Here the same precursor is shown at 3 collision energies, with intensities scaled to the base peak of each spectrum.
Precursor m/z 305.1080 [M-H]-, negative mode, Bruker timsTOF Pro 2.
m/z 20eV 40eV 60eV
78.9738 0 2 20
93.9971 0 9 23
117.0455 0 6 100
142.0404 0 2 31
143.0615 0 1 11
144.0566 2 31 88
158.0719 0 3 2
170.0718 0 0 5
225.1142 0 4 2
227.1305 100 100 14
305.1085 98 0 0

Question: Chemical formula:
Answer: C14H18N4O2S
Question: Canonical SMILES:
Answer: S(C)(=O)(=O)N1CCCC(Nc2ncnc3ccccc23)C1
